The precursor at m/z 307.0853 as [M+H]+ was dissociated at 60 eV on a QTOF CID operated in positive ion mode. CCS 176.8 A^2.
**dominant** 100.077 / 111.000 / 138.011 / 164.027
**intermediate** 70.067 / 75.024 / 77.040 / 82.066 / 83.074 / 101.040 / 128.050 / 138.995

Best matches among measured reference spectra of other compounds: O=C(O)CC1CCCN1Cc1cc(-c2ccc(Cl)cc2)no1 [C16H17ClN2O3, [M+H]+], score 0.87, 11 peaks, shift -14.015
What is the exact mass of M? 306.0771
Which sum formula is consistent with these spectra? C15H15ClN2O3
Parent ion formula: C15H16ClN2O3+
Any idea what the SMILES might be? O=C(O)C1CCCN1Cc1cc(-c2ccc(Cl)cc2)no1
